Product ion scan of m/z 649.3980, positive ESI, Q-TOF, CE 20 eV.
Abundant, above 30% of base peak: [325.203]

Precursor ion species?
[2M+H]+
Suggest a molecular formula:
C19H24N4O
What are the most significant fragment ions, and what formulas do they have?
325.203 C19H25N4O+
